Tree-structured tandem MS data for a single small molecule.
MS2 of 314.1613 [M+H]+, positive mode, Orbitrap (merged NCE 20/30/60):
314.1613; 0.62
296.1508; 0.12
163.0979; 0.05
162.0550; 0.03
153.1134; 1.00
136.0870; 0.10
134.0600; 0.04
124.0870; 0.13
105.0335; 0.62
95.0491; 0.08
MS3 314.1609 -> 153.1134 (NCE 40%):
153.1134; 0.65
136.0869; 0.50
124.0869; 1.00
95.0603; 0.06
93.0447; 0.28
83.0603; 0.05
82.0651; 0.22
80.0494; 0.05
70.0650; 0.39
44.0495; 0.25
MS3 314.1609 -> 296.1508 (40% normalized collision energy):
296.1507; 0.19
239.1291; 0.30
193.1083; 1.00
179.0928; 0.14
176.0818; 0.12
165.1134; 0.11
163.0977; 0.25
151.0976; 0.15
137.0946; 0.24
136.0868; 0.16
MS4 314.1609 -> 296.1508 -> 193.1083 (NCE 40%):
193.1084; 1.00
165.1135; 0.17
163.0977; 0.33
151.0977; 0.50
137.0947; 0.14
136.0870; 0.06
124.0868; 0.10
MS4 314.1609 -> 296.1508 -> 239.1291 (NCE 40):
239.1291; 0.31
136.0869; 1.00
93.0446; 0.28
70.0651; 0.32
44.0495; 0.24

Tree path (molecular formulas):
C16H20N5O2+ -(C9H7NO2)-> C7H13N4+
C16H20N5O2+ -(H2O)-> C16H18N5O+ -(C7H5N)-> C9H13N4O+
formula	C16H19N5O2
smiles	n1c(N(C)C)ccnc1CNC(=O)CNC(=O)c1ccccc1
